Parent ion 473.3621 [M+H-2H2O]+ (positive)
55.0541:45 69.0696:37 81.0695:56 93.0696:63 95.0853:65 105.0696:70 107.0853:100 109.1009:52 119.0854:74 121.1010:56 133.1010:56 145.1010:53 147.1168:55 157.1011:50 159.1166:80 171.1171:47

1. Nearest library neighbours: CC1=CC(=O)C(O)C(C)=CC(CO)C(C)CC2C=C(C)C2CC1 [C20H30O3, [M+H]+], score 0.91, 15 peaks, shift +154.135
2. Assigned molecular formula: C30H52O6
3. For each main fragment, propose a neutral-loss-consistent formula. 159.1166 C12H15+; 119.0854 C9H11+; 107.0853 C8H11+
4. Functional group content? alcohol; steroid-type tetracycle
5. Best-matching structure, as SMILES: CC(C)(O)C(O)CCC(CO)C1CCC2(C)C3=C(CC(O)C12C)C1(C)CC(O)C(O)C(C)(C)C1CC3
6. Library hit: Fasciculol C
7. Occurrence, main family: Strophariaceae
8. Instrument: Orbitrap ID-X
9. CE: 60% (normalized)
